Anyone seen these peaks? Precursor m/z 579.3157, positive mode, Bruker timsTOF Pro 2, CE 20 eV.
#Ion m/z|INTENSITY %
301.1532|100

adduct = [2M+Na]+
formula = C15H22N2O3
fragments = 301.1532 C15H22N2NaO3+
